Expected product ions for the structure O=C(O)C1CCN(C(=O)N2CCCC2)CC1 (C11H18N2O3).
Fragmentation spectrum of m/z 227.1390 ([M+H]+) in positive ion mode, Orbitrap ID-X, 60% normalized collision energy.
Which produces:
# intense, above 30% of base peak
98.060, 55.054
# moderate, 5-30%
84.081, 67.054, 56.013
# faint, below 5%
70.065, 56.049, 55.018
